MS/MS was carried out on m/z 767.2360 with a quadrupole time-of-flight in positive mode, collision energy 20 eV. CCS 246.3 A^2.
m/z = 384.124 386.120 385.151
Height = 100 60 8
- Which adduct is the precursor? [2M+H]+
- What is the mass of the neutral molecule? 383.1149
- Which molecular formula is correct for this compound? C19H18ClN5O2
- Composition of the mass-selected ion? C38H37Cl2N10O4+
